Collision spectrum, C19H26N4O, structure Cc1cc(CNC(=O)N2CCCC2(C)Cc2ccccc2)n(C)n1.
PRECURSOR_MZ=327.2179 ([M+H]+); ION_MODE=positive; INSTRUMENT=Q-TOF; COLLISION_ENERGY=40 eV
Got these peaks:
over 30%: m/z 152.0827,109.0766
5 to 30%: m/z 202.1234,97.0767,91.0549
up to 5%: m/z 117.0704
Ion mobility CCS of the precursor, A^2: 179.8
